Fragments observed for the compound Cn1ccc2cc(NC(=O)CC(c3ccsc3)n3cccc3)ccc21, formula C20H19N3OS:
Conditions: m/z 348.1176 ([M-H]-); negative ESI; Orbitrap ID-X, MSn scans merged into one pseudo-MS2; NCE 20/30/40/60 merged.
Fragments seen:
TALL (30-100%): m/z 66.0347 [C4H4N-]
MEDIUM (5-30%): m/z 130.0526 [C8H6N2-] 176.0533 [C10H10NS-] 348.1160 [C20H18N3OS-]
SHORT (0-5%): m/z 202.0318 [C11H8NOS-] 281.0745 [C16H13N2OS-]
